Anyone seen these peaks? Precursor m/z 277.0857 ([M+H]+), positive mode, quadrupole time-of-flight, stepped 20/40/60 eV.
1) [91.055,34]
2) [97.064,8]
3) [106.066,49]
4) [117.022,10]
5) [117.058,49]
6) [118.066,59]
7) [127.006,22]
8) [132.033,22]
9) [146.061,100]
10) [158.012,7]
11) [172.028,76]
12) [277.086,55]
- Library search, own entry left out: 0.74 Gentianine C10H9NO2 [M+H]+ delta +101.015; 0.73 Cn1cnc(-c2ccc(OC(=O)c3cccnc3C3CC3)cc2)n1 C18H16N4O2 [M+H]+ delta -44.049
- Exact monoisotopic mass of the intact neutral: 276.0778
- Deduce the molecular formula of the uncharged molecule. C13H13ClN4O
- Output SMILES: Cn1cc(Cl)c(NC(=O)C2CC2c2ccncc2)n1
